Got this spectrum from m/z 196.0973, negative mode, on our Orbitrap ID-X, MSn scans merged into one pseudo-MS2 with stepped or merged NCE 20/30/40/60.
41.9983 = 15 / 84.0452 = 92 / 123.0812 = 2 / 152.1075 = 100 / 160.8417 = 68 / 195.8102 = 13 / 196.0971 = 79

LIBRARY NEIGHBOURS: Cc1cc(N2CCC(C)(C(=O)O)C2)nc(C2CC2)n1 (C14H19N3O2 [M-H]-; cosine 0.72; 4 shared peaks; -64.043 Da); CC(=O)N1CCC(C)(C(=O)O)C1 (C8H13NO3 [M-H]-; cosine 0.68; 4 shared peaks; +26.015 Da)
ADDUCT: [M-H]-
FORMULA: C10H15NO3
NEUTRAL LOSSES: CO2 (carbon dioxide) to 152.1075
DIAGNOSTIC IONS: 41.9983 = cyanate
GROUPS: carboxylic acid, amide, piperidine
SMILES: O=C(O)C1CCCN(C(=O)C2CC2)C1
